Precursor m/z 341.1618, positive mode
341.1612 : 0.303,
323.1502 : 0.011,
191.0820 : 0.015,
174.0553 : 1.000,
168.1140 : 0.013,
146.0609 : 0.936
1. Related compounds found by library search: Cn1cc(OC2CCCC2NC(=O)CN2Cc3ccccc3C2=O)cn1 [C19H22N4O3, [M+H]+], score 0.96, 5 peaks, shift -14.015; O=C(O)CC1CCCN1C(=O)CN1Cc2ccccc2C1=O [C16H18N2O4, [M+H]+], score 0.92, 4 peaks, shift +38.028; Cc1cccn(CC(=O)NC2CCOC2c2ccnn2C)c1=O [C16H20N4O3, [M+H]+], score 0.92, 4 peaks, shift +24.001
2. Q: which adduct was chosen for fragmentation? [M+H]+
3. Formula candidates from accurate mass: C9H22FN8O3P (+2.6 ppm), C18H20N4O3 (+2.9 ppm), C17H24O7 (+6.8 ppm), C18H23ClF2N2 (+8.1 ppm), C15H22ClFN6 (-9.8 ppm); 48 CHNOPSFCl formulas within 10 ppm
4. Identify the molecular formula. C18H20N4O3
5. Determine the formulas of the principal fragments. 174.0553 C10H8NO2+; 146.0609 C9H8NO+
6. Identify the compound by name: 2-(1-oxo-2,3-dihydro-1H-isoindol-2-yl)-N-[(1S,2R)-2-(1H-pyrazol-4-yloxy)cyclopentyl]acetamide
7. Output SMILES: O=C(CN1Cc2ccccc2C1=O)NC1CCCC1Oc1cn[nH]c1
8. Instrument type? Bruker timsTOF Pro 2
9. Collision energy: 20 eV
10. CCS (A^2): 179.4
